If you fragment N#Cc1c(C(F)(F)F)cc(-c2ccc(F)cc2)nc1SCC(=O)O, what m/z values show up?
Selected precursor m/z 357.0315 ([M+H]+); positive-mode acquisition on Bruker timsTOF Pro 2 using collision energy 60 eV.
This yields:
- > 30 %: 146.0407,178.0531 [C12H6N2+],196.0430 [C12H5FN2+],197.0509 [C12H6FN2+],209.0490,210.0587,220.0374 [C12H5F3N+],227.0425,240.0432 [C12H6F4N+],241.0232 [C13H6FN2S+],242.0303,245.0327,247.0478 [C13H6F3N2+],265.0377 [C13H5F4N2+],267.0544 [C13H7F4N2+],271.0122
